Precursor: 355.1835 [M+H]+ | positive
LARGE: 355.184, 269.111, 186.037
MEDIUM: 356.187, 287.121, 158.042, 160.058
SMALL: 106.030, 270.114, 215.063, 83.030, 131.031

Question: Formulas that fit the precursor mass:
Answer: C18H24F2N2O3 (+2.0 ppm), C17H26N2O6 (-8.1 ppm), C16H23F5N2O (+8.9 ppm), C13H23ClN10 (-9.4 ppm), C14H20F2N8O (+9.6 ppm); 49 CHNOPSFCl formulas within 10 ppm
Question: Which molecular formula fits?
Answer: C18H24F2N2O3
Question: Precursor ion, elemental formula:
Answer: C18H25F2N2O3+
Question: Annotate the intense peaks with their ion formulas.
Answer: 287.121 C13H17F2N2O3+; 269.111 C13H15F2N2O2+; 186.037 C8H6F2NO2+; 160.058 C7H8F2NO+; 158.042 C7H6F2NO+
Question: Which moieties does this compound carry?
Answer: amide, pyridine, piperidine
Question: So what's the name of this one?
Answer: 4-[4-(cyclopentyloxy)piperidine-1-carbonyl]-2-(2,2-difluoroethoxy)pyridine
Question: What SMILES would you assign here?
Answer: O=C(c1ccnc(OCC(F)F)c1)N1CCC(OC2CCCC2)CC1
Question: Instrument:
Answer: Bruker timsTOF Pro 2
Question: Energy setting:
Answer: 20/40/60 eV combined
Question: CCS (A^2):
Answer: 192.7
